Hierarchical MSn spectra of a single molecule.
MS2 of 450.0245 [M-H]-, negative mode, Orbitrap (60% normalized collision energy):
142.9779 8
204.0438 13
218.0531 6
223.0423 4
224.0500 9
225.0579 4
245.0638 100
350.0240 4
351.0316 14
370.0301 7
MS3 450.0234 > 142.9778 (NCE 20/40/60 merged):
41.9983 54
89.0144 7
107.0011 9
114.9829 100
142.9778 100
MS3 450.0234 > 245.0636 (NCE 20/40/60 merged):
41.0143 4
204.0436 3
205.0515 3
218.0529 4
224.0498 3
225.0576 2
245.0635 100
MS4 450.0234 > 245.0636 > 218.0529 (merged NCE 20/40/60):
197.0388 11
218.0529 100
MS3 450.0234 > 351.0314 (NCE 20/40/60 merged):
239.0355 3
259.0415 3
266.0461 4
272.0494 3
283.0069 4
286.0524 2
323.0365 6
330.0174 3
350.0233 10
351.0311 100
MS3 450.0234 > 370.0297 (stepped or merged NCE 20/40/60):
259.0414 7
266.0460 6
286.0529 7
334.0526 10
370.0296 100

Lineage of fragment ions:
C18H11ClF2N5O3S- -(C6H4ClNO3S)-> C12H7F2N4- -(CHN)-> C11H6F2N3-
- Neutral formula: C18H12ClF2N5O3S
- Top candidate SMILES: Fc1c(NS(=O)(=O)c2cc(Cl)cnc2OC)ccc(F)c1C#Cc1cnc(N)nc1
- So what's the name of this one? GCN2iB
